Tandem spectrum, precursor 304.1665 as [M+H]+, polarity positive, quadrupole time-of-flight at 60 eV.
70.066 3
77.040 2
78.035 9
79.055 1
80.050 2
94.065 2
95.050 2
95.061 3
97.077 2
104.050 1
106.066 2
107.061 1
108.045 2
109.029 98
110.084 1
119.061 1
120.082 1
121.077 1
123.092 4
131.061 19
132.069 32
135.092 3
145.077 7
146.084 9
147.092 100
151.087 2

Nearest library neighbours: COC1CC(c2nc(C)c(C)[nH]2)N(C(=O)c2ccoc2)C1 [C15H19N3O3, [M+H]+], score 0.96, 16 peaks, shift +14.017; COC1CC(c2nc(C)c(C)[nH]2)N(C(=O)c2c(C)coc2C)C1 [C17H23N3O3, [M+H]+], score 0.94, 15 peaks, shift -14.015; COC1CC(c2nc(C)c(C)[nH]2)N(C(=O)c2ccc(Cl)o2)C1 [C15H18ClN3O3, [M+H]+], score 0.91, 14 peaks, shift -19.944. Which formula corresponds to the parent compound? C16H21N3O3. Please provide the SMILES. COC1CC(c2nc(C)c(C)[nH]2)N(C(=O)c2ccc(C)o2)C1.
